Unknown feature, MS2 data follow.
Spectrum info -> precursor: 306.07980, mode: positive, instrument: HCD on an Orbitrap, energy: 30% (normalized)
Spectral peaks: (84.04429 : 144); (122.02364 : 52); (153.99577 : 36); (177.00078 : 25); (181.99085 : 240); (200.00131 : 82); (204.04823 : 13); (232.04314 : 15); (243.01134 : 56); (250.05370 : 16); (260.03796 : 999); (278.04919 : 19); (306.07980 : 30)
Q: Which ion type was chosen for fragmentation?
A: [M+H]+
Q: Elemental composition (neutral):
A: C15H15NO4S
Q: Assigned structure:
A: CCOC(=O)c1c(C)[nH]c(=O)c(Sc2ccccc2)c1O
